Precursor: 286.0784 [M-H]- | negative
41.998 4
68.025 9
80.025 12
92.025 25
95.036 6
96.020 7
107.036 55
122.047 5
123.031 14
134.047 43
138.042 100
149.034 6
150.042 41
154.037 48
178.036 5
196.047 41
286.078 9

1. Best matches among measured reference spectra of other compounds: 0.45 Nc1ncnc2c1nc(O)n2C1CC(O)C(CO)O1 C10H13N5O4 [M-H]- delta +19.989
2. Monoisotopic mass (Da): 287.0866
3. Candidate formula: C9H13N5O6
4. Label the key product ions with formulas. 154.037 C4H4N5O2-; 138.042 C4H4N5O-; 107.036 C4H3N4-
5. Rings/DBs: 6
6. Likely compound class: Organic oxygen compounds > Organooxygen compounds > Carbohydrates and carbohydrate conjugates
7. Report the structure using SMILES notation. C1(O)C(CO)OC(Nc2ncnc(N)c2[N+](=O)[O-])C1O
8. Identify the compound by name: Clitocine
9. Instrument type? Orbitrap ID-X
10. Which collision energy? NCE 20%
